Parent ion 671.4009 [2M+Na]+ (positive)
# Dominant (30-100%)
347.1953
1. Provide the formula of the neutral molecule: C18H24N6
2. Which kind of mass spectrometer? Bruker timsTOF Pro 2
3. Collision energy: 60 eV
4. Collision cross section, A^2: 266.2
